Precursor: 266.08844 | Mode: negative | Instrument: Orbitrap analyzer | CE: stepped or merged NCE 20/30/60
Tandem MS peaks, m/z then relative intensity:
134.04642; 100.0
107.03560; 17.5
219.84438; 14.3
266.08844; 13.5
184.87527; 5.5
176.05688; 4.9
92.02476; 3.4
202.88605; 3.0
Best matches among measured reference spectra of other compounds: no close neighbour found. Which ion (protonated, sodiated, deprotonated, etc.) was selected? [M-H]-. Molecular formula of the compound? C10H13N5O4. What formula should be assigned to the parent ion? C10H12N5O4-. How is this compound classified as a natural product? Carbohydrates; Nucleosides. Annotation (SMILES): Nc1ncnc2c1ncn2C1OC(CO)C(O)C1O.
